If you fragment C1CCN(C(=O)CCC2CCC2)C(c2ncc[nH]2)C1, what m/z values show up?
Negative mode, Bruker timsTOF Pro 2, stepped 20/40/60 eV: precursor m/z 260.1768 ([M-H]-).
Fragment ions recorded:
dominant [>30%]: 150.104; 260.177
intermediate [5-30%]: 106.054; 117.045; 126.092; 133.077
minor [<5%]: 148.087
Collision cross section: 165.4
